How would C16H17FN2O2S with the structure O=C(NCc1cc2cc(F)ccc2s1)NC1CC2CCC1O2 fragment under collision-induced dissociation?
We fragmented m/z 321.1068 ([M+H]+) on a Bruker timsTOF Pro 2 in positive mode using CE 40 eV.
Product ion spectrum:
167.016 ... 47; 165.018 ... 1000 "C9H6FS+"; 114.092 ... 872 "C6H12NO+"; 97.066 ... 478 "C6H9O+"; 96.082 ... 270 "C6H10N+"; 79.055 ... 580 "C6H7+"; 77.039 ... 126; 72.045 ... 106 "C3H6NO+"; 70.066 ... 51 "C4H8N+"; 67.055 ... 30 "C5H7+"
Ion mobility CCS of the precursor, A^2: 173.0
